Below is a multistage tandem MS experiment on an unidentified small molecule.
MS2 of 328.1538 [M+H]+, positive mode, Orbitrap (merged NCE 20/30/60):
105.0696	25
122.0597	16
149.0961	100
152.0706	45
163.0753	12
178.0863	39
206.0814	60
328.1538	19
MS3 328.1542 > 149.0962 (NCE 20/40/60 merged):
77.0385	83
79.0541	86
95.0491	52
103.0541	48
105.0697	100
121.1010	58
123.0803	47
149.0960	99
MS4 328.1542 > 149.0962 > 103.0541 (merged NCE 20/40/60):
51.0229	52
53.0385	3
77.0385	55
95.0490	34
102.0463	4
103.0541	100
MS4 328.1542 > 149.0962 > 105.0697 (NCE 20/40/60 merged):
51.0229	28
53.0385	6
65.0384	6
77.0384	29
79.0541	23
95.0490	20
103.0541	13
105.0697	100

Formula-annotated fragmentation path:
C19H22NO4+ -(C9H9NO3)-> C10H13O+ -(C2H6O)-> C8H7+
C19H22NO4+ -(C9H9NO3)-> C10H13O+ -(C2H4O)-> C8H9+
{"formula": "C19H21NO4", "smiles": "Cc1cc(C)cc(OC(C)C(=O)Nc2ccc3c(c2)OCCO3)c1", "name": "N-(2,3-dihydro-1,4-benzodioxin-6-yl)-2-(3,5-dimethylphenoxy)propanamide"}
